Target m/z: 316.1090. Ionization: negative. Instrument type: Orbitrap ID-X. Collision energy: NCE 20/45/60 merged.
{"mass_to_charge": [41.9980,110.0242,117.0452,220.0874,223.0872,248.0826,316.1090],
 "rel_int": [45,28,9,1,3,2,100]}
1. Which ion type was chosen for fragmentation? [M-H]-
2. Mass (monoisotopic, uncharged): 317.1164
3. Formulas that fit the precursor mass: C19H15N3O2 (-0.5 ppm), C11H25ClNO5P (+1.2 ppm), C9H21FN3O6P (+3.4 ppm); 27 CHNOPSFCl formulas within 5 ppm
4. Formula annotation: C19H15N3O2
5. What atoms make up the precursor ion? C19H14N3O2-
6. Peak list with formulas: 117.0452 C7H5N2-, 110.0242 C5H4NO2-, 41.9980 CNO-
7. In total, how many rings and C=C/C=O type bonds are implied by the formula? 14
8. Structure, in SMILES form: O=C(NC(c1ccccc1)c1nc2ccccc2[nH]1)c1ccco1
